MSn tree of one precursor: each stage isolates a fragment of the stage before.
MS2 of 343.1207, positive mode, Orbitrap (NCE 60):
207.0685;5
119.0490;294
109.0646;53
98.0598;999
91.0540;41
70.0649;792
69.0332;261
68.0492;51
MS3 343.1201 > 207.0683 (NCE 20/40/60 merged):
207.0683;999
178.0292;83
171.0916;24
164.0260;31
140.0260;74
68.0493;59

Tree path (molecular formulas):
C19H20ClN2O2+ -(C8H8O2)-> C11H12ClN2+
Question: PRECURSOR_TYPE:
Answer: [M+H]+
Question: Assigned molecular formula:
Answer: C19H19ClN2O2
Question: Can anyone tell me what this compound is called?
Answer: N-(3-chlorophenyl)-3-methyl-N-[(2-oxopyrrolidin-1-yl)methyl]benzamide
Question: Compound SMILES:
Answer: c1(Cl)cccc(N(CN2CCCC2=O)C(=O)c2cccc(C)c2)c1
